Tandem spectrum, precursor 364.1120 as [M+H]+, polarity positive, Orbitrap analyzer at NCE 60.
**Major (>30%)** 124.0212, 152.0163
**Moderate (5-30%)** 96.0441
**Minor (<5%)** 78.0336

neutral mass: 363.1041
formula: C20H17N3O2S
rdbe: 14
smiles: O=C(CSc1ccccn1)NN=Cc1cccc(Oc2ccccc2)c1
